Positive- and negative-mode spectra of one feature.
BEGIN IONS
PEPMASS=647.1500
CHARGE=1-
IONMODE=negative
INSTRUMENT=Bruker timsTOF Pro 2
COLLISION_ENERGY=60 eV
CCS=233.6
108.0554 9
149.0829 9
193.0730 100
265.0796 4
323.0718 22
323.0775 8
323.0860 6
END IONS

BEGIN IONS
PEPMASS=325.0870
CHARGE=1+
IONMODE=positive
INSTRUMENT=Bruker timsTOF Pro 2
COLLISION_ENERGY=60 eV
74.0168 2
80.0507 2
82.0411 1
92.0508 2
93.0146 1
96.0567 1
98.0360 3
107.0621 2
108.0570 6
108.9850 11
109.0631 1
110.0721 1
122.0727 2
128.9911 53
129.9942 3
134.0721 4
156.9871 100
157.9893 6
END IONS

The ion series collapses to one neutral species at 324.0786 from 647.1500 as [2M-H]-, 324.0797 from 325.0870 as [M+H]+.
Question: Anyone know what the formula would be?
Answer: C14H14ClFN4O2
Question: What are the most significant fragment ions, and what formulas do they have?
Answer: from the [2M-H]- precursor, 193.0730 C8H9N4O2-; 149.0829 C7H9N4-; 108.0554 C5H6N3-
Question: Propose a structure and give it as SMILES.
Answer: c1ccc(Cl)c(C(=O)NCC2CCC(c3ncn[nH]3)O2)c1F
